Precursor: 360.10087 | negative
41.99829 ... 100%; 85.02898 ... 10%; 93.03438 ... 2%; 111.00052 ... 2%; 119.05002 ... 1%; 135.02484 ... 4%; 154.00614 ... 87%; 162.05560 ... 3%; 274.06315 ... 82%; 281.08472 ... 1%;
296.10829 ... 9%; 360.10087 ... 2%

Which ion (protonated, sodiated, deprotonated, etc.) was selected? [M-H]-. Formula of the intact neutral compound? C19H20ClNO4. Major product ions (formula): 274.06315 C15H13ClNO2-; 154.00614 C7H5ClNO-; 85.02898 C4H5O2-; 41.99829 CNO-. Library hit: bezafibrate. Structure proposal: c1cc(Cl)ccc1C(=O)NCCc1ccc(OC(C)(C)C(=O)O)cc1. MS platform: Orbitrap ID-X, MSn scans merged into one pseudo-MS2. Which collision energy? NCE 20/30/40/60 merged.
